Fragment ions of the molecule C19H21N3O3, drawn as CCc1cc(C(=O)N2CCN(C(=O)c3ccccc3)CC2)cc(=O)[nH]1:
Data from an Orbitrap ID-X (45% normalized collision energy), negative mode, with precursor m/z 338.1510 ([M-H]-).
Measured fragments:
41.998 9
61.988 2
119.050 3
120.046 3
122.061 66
136.077 3
146.061 13
148.077 3
164.072 13
191.083 100
310.157 3
338.152 31
